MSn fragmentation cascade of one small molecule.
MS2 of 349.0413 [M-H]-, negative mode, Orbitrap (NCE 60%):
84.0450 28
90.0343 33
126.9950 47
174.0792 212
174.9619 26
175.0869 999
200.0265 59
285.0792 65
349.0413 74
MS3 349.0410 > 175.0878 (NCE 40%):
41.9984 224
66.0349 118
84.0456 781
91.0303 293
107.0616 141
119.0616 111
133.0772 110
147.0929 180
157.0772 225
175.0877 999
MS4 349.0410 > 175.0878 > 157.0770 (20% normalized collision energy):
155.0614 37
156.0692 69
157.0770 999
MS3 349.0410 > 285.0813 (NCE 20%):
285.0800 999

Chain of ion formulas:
C16H14ClN2O3S- -(C6H3ClO2S)-> C10H11N2O- -(H2O)-> C10H9N2-
Provide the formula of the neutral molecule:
C16H15ClN2O3S
Write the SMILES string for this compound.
O=C1CCCN1c1cccc(NS(=O)(=O)c2cccc(Cl)c2)c1
